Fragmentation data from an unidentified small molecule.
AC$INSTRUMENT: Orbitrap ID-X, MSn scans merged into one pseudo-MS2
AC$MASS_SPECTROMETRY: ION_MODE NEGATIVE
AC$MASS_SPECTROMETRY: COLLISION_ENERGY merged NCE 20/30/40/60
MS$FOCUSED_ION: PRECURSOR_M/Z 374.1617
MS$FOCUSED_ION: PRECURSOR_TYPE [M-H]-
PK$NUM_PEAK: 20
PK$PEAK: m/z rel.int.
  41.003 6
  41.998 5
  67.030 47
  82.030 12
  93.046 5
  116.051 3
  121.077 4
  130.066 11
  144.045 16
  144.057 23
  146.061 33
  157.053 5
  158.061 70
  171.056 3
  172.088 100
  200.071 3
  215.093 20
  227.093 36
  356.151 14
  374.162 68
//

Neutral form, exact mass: 375.1695
Precursor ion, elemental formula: C21H20N5O2-
Label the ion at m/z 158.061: C10H8NO-
The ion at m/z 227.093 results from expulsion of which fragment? C9H9NO
Identify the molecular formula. C21H21N5O2
RDB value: 14
Which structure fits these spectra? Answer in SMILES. O=C(CCC1Cc2ccccc2NC1=O)NCc1ccc(-n2ccnc2)nc1
